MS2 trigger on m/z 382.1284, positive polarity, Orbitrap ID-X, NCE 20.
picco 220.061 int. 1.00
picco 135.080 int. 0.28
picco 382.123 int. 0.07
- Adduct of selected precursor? [M+H]+
- Formula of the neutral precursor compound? C21H19NO6
- MS2 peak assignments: 220.061 C11H10NO4+, 135.080 C9H11O+
- Functional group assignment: ester; amide; methoxy; benzene ring
- Structure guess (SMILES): COc1cccc2cc(C(=O)Nc3ccc(C(=O)OC(C)C)cc3)c(=O)oc12
